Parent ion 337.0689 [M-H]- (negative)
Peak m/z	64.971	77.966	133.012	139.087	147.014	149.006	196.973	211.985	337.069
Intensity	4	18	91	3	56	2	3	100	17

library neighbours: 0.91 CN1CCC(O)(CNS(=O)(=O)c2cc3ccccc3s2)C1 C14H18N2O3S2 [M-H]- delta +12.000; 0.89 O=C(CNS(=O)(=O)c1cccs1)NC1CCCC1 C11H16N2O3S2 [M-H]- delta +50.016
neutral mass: 338.0759
formula: C15H18N2O3S2
fragments: 211.985 C8H6NO2S2-; 133.012 C8H5S-; 77.966 NO2S-
name: N-[(1-methyl-2-oxopiperidin-4-yl)methyl]-1-benzothiophene-2-sulfonamide
smiles: CN1CCC(CNS(=O)(=O)c2cc3ccccc3s2)CC1=O
instrument: Bruker timsTOF Pro 2
collision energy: 40 eV
ccs: 180.5
